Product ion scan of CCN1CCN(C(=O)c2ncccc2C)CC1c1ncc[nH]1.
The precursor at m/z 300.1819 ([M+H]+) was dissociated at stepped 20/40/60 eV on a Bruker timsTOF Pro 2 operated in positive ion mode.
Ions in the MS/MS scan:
232.1450/100%,112.1004/81%,97.0767/45%,300.1820/19%,
92.0501/11%,111.0926/6%,83.0605/5%,69.0450/3%
CCS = 165.9
